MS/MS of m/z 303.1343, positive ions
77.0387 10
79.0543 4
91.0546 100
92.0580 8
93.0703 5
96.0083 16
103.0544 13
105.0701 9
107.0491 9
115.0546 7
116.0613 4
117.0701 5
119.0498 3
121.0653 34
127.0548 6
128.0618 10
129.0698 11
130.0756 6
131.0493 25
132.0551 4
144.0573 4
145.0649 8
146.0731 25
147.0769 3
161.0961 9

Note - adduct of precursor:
[M+H]+
Determine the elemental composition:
C16H18N2O4
Main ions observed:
131.0493 C9H7O+; 121.0653 C8H9O+; 91.0546 C7H7+
Any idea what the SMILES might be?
COc1ccccc1C1CCCN1Cc1nc(C(=O)O)co1
Which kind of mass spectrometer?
Bruker timsTOF Pro 2
Energy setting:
60 eV
Collision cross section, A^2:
166.2
